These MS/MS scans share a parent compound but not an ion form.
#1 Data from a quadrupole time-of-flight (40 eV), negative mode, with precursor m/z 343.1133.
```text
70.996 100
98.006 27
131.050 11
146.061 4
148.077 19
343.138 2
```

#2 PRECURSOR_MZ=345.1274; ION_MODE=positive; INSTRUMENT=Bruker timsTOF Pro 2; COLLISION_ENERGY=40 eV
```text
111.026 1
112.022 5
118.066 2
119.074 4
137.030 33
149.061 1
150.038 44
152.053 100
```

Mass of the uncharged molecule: 344.1206 from 343.1133 as [M-H]-, 344.1201 from 345.1274 as [M+H]+.
Neutral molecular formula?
C18H20N2O3S
Formula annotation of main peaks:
from the [M+H]+ precursor, 152.053 C8H10NS+; 150.038 C8H8NS+; 137.030 C7H7NS+; 119.074 C8H9N+; 112.022 C5H6NS+
Any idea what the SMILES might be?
Cc1csc(C(NC(=O)CCc2ccc(C(=O)O)cc2)C2CC2)n1
